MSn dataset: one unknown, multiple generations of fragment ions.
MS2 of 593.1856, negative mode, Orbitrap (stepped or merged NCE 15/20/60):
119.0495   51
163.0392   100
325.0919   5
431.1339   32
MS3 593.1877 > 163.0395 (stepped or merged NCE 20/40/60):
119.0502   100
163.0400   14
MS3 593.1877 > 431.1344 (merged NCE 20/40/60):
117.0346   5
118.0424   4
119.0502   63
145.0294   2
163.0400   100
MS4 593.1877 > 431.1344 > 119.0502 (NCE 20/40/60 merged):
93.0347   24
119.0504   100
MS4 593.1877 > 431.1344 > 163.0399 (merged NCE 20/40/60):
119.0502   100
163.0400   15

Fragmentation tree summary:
C28H33O14- -(C19H26O11)-> C9H7O3-
C28H33O14- -(C6H10O5)-> C22H23O9- -(C14H16O8)-> C8H7O-
C28H33O14- -(C6H10O5)-> C22H23O9- -(C13H16O6)-> C9H7O3-
How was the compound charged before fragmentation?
[M-H]-
What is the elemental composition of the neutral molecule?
C28H34O14
Structure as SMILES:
c1cc(COC(=O)C=Cc2ccc(OC3OC(CO)C(O)C(O)C3O)cc2)ccc1OC1OC(CO)C(O)C(O)C1O
What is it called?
Shancigusin I
